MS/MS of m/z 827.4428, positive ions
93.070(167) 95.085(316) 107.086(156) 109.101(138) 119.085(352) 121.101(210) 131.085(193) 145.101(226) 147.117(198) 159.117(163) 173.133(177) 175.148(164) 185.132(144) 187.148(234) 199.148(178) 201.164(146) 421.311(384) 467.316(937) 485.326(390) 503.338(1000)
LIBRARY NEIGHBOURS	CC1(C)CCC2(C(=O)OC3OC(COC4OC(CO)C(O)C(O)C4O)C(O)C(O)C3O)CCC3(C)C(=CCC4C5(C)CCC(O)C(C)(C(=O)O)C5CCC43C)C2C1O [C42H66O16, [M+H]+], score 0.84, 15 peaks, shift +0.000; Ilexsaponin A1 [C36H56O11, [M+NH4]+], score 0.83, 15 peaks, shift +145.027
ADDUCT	[M+H]+
FORMULA	C42H66O16
FRAGMENTS	503.338 C30H47O6+; 485.326 C30H45O5+; 467.316 C30H43O4+
SMILES	C1(OC(=O)C23CCC(C)C(C)(O)C2C2=CCC4C5(C)CCC(O)C(C)(C(=O)O)C5CCC4(C)C2(C)CC3)OC(COC2OC(CO)C(O)C(O)C2O)C(O)C(O)C1O
INSTRUMENT	Orbitrap ID-X, MSn scans merged into one pseudo-MS2
COLLISION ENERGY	stepped or merged NCE 15/20/40/60
